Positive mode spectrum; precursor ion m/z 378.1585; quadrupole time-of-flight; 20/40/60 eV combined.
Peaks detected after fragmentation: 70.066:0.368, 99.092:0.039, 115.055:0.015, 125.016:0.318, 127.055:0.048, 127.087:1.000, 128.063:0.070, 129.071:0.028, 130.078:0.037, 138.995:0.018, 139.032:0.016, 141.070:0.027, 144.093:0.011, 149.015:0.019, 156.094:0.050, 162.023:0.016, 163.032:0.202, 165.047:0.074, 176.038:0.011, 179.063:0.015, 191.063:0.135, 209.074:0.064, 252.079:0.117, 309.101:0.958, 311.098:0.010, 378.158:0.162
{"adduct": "[M+H]+", "formula": "C19H24ClN3O3", "smiles": "O=C(NCC1(c2cccc(Cl)c2)CCOCC1)N1CC(=O)N(C2CC2)C1"}
